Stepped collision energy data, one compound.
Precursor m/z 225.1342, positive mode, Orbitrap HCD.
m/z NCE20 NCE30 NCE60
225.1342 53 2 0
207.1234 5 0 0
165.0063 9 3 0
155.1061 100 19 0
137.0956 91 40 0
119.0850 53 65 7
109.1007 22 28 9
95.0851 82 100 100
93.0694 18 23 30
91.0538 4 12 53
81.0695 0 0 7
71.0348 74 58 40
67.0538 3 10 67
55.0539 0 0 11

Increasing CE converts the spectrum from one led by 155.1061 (C9H15O2+) to one led by 95.0851 (C7H11+).
adduct	[M+H]+
formula	C10H16N4O2
smiles	O=C(O)CC1(Cn2cnnn2)CCCCC1
